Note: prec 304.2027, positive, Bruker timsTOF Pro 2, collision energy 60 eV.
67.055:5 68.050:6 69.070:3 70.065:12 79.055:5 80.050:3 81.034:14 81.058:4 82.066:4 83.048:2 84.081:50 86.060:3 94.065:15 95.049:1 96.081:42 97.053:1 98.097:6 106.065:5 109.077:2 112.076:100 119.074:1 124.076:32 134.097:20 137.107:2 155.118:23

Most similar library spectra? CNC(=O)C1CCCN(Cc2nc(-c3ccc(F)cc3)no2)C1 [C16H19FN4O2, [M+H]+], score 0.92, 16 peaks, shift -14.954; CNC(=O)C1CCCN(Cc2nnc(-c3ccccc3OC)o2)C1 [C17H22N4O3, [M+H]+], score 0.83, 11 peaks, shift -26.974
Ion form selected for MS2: [M+H]+
Formulas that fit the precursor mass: C17H25N3O2 (+2.5 ppm), C16H30ClNO2 (-3.6 ppm), C12H25F4N3O (+6.8 ppm); 10 CHNOPSFCl formulas within 10 ppm
Proposed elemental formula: C17H25N3O2
Can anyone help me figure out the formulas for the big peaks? 155.118 C8H15N2O+; 134.097 C9H12N+; 124.076 C7H10NO+; 112.076 C6H10NO+; 96.081 C6H10N+; 94.065 C6H8N+; 84.081 C5H10N+; 81.034 C5H5O+
Informative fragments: 84.081 = tetrahydropyridinium (piperidine type)
SMILES: CCc1cccc(NC(=O)CN2CCCC(C(=O)NC)C2)c1
Putative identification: 1-{[(3-ethylphenyl)carbamoyl]methyl}-N-methylpiperidine-3-carboxamide
